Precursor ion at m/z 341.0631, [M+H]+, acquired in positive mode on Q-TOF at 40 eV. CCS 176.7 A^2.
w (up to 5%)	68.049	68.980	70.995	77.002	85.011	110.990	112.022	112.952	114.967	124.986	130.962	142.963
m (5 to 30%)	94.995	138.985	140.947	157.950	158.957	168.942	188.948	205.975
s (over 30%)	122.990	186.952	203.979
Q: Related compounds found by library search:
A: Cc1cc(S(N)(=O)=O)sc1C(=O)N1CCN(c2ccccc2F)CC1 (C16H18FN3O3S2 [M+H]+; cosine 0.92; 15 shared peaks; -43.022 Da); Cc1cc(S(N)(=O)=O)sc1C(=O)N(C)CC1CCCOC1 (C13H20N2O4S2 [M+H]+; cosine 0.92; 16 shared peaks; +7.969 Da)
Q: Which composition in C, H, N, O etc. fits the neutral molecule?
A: C14H16N2O4S2
Q: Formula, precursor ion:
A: C14H17N2O4S2+
Q: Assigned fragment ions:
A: 203.979 C6H6NO3S2+; 186.952 C6H3O3S2+; 122.990 C6H3OS+
Q: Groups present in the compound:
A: amide, sulfonamide, benzene ring, thiophene
Q: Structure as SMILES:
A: CCOc1ccccc1NC(=O)c1sc(S(N)(=O)=O)cc1C
